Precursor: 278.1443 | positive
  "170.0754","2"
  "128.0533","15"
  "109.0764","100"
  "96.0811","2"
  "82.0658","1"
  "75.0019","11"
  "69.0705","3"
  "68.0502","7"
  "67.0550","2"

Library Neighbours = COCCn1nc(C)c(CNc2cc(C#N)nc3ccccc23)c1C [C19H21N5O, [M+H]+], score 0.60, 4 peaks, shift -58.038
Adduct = [M+H]+
Formula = C13H19N5S
Precursor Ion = C13H20N5S+
Fragments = 109.0764 C6H9N2+
Smiles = Cc1nc(CNc2nc(C3CCCC3)ns2)[nH]c1C
Name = 3-cyclopentyl-N-[(4,5-dimethyl-1H-imidazol-2-yl)methyl]-1,2,4-thiadiazol-5-amine
Instrument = Bruker timsTOF Pro 2
Collision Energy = 60 eV
